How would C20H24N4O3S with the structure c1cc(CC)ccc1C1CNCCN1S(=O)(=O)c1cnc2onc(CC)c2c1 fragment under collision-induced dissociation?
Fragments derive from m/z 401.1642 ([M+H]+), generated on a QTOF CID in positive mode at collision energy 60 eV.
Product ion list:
175.0616 <37> 160.1123 <58> 158.0966 <36> 148.1125 <21> 147.0558 <75> 145.0882 <16> 132.0810 <79> 131.0752 <100> 130.0656 <75> 119.0736 <31> 119.0245 <67> 118.0658 <18> 105.0704 <17> 92.0136 <52> 91.0546 <21> 91.0296 <19>
CCS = 201.3
